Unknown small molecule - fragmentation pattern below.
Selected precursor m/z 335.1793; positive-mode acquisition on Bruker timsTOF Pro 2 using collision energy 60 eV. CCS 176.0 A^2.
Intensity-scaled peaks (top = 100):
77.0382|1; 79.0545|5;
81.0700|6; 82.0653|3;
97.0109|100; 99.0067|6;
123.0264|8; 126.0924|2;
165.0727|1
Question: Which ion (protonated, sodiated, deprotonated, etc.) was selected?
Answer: [M+H]+
Question: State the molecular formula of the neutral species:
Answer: C18H26N2O2S
Question: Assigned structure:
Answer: c1csc(C2(C(=O)N3CCC(CC(N)=O)CC3)CCCCC2)c1
